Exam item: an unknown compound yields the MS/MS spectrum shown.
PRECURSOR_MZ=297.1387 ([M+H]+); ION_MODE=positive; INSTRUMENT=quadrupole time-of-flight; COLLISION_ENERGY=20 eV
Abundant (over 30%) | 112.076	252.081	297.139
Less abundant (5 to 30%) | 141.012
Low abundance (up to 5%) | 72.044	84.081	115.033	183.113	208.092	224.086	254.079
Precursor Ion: C13H21N4O2S+
Neutral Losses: C2H7N (dimethylamine or ethylamine) to 252.081
Diagnostic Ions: 84.081 = tetrahydropyridinium (piperidine type)
Formula: C13H20N4O2S
Rdbe: 6
Groups: amide, urea, piperidine
Smiles: Cc1cc(NC(=O)C2CCN(C(=O)N(C)C)CC2)sn1
